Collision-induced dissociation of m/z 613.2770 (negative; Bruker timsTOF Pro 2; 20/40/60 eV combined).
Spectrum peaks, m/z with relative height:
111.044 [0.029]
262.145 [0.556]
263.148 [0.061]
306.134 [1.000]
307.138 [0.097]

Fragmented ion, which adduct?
[2M-H]-
Monoisotopic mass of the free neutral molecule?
307.1420
Assign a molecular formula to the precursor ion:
C32H41N2O10-
Top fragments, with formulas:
306.134 C16H20NO5-, 262.145 C15H20NO3-
How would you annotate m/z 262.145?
C15H20NO3-
Elemental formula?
C16H21NO5
Degree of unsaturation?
7
Q: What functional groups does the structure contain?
carboxylic acid, amide, methoxy, pyrrolidine, furan
Structure, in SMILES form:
COCc1ccc(C(=O)N2C(C(=O)O)CC3CCCCC32)o1
